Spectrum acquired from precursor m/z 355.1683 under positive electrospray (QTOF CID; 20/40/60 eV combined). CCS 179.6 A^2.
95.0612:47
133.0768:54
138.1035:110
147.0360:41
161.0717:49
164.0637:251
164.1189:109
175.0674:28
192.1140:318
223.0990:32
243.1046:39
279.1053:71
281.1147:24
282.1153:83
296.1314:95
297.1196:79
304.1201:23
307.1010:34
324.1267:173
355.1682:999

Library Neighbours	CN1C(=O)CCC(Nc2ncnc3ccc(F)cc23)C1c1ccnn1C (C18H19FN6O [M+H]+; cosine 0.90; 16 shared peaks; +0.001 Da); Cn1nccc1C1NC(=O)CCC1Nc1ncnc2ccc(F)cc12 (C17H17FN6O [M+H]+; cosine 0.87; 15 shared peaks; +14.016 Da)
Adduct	[M+H]+
Candidate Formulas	C18H19FN6O (+1.7 ppm), C10H23FN8O3S (+3.5 ppm), C12H21F3N6O3 (-4.8 ppm), C14H25ClF2N4O2 (-6.7 ppm), C18H24F2N2OS (+9.3 ppm); 61 CHNOPSFCl formulas within 10 ppm
Formula	C18H19FN6O
Smiles	CN1C(=O)CCC(Nc2ncnc3cccc(F)c23)C1c1ccnn1C
